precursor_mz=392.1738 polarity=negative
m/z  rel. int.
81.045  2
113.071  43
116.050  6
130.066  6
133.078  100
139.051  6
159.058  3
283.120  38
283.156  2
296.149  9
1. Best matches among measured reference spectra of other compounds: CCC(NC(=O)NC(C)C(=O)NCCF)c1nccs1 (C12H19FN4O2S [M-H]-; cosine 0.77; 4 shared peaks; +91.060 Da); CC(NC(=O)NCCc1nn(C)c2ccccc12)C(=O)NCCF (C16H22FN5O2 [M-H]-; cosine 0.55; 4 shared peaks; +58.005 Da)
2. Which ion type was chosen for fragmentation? [M+HCOO]-
3. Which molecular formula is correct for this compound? C17H22FN5O2
4. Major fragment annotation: 296.149 C16H18N5O-, 283.120 C15H15N4O2-, 139.051 C6H7N2O2-, 133.078 C5H10FN2O-, 116.050 C8H6N-, 113.071 C5H9N2O-
5. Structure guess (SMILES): Cc1ccn(-c2ccccc2CNC(=O)NC(C)C(=O)NCCF)n1
6. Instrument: Bruker timsTOF Pro 2
7. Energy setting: 40 eV
8. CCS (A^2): 195.1
